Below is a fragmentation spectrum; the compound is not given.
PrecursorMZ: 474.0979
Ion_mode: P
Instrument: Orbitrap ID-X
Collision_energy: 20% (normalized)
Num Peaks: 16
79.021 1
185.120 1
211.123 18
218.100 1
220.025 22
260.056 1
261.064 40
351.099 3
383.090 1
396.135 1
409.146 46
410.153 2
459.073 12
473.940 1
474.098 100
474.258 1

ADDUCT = [M+H]+
FORMULA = C22H23N3O3S3
SMILES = CC(=O)NS(=O)(=O)c1ccc(N=c2ssc3c2-c2cc(C)ccc2N(C)C3(C)C)cc1
